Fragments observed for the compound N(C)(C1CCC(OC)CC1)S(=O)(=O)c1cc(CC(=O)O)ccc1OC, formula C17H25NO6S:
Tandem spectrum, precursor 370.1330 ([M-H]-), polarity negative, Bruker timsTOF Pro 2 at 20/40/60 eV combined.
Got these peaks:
105.035 13 C7H5O-
168.996 25 C7H5O3S-
311.120 100 C15H21NO4S-
326.147 5 C16H24NO4S-
